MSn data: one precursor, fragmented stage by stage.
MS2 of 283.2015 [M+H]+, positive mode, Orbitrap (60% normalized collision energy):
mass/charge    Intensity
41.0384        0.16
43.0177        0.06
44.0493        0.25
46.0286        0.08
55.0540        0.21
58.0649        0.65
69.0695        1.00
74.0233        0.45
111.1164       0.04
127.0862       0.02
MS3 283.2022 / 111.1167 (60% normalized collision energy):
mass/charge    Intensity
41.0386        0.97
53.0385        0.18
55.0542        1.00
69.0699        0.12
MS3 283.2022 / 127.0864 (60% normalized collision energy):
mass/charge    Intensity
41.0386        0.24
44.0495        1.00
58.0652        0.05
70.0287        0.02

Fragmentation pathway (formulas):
C15H27N2O3+, minus C7H12N2O3 gives C8H15+
C15H27N2O3+, minus C9H16O2 gives C6H11N2O+
Question: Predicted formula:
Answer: C15H26N2O3
Question: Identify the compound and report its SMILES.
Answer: CCC1CCC(N(C(=O)CC(N)C(=O)O)C2CC2)CC1
